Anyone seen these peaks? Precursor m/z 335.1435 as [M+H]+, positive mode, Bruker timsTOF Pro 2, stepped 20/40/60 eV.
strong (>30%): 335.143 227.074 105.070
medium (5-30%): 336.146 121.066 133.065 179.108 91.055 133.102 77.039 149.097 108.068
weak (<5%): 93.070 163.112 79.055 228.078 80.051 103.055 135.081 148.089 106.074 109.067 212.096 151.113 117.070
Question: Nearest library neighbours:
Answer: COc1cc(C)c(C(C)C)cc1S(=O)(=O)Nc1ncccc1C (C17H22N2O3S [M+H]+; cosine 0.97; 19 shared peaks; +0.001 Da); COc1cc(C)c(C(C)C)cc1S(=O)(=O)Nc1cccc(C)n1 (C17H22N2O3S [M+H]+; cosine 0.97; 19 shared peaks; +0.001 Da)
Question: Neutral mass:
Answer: 334.1351
Question: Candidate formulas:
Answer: C12H17F3N6O2 (-0.9 ppm), C16H27ClO3S (-2.2 ppm), C17H22N2O3S (+3.3 ppm); 62 CHNOPSFCl formulas within 10 ppm
Question: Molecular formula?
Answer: C17H22N2O3S
Question: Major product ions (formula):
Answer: 227.074 C11H15O3S+; 121.066 C8H9O+; 105.070 C8H9+
Question: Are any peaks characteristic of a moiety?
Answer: 91.055 = benzyl/tropylium, 77.039 = phenyl
Question: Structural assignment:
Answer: c1(C)cc(OC)c(S(=O)(=O)Nc2cc(C)ccn2)cc1C(C)C
